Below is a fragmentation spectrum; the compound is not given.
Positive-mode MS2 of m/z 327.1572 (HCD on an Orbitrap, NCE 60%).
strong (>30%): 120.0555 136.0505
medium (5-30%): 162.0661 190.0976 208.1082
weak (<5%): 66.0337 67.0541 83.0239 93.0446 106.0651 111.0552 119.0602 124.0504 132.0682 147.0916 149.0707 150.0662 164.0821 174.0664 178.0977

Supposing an [M+H]+ ion, M works out to 327.1572 - 1.0073 = 326.1499 Da.
Searched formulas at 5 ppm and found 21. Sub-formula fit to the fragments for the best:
C13H19FN6O3 -1.1 ppm, 100%
C16H18N6O2 +2.5 ppm, 100%
C14H23N4O3P -2.6 ppm, 100%
Fragment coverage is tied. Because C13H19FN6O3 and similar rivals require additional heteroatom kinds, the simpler C16H18N6O2 is chosen (+2.5 ppm; RDBE 11).
Going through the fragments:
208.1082 C10H14N3O2+, loss of C6H5N3
190.0976 C10H12N3O+, loss of C6H7N3O
162.0661 C8H8N3O+, loss of C8H11N3O
136.0505 C6H6N3O+, loss of C10H13N3O
120.0555 C6H6N3+, loss of C10H13N3O2
93.0446 C5H5N2+, loss of C11H14N4O2
67.0541 C5H7+, loss of C11H12N6O2
Structural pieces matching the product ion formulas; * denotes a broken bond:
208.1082 *C(=O)Nc1cc(C2CCCOC2)nn1C
162.0661 *Nc1cc(C2CCCOC2)nn1*
120.0555 *c1nccn2ccnc12
The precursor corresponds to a C16H18N6O2 species with structure Cn1nc(C2CCCOC2)cc1NC(=O)c1nccn2ccnc12.
